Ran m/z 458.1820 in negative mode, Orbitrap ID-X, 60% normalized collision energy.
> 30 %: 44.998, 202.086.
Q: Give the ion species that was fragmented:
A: [M+HCOO]-
Q: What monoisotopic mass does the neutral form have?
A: 413.1838
Q: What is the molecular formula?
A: C23H27NO6
Q: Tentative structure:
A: COc1ccccc1C1(C(=O)NCCC(O)c2ccc3c(c2)OCO3)CCOCC1
